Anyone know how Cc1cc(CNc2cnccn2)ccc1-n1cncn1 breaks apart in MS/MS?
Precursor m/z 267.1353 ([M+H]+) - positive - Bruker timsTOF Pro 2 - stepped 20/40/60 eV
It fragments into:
78.047 3
81.045 5 C4H5N2+
91.055 37 C7H7+
103.055 5 C8H7+
116.050 5 C8H6N+
117.058 20 C8H7N+
118.065 48 C8H8N+
129.057 3
131.061 44
145.077 42
172.088 68 C10H10N3+
267.136 100 C14H15N6+
CCS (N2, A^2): 170.2
